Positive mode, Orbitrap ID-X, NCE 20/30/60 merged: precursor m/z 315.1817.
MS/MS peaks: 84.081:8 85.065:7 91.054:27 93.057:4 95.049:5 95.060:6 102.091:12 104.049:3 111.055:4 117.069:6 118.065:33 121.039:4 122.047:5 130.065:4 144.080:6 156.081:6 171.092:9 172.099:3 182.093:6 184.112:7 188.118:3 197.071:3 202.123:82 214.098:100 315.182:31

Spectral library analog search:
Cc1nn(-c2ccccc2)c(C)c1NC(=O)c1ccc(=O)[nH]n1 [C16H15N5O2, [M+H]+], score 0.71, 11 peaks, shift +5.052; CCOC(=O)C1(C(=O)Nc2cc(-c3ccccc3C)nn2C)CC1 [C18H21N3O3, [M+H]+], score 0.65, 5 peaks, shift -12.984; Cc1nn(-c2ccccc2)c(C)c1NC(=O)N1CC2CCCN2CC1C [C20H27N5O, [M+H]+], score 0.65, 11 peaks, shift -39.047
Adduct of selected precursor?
[M+H]+
Formula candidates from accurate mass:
C17H22N4O2 (+0.5 ppm), C13H27FO7 (+1.1 ppm), C11H28Cl2N6 (-2.6 ppm), C12H23ClN8 (+3.2 ppm), C12H22F4N4O (+4.6 ppm); 15 CHNOPSFCl formulas within 5 ppm
Give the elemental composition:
C17H22N4O2
What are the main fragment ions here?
214.098 C12H12N3O+, 171.092 C11H11N2+, 102.091 C5H12NO+, 85.065 C5H9O+, 84.081 C5H10N+
Which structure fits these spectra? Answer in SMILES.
Cc1nn(-c2ccccc2)c(C)c1NC(=O)NCC1CCCO1
